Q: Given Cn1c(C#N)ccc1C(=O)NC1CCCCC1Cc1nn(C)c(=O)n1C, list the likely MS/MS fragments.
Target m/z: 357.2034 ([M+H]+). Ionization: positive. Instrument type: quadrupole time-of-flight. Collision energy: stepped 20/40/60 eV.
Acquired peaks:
357.204 (62, C18H25N6O2+), 251.151 (43, C12H19N4O2+), 208.145 (80, C11H18N3O+), 133.040 (57, C7H5N2O+), 128.083 (6, C5H10N3O+), 126.067 (100, C5H8N3O+), 81.070 (13, C6H9+), 78.034 (6, C5H4N+)
Collision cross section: 192.3
